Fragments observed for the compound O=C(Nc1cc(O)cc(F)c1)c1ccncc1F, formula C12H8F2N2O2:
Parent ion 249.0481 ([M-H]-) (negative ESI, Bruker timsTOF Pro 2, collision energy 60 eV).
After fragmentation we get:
>30%: [76.019 [C5H2N-]	89.003 [C6HO-]	96.025 [C5H3FN-]]
5-30%: [109.008	126.033	152.016 [C7H3FNO2-]]
<5%: [154.030	200.037]
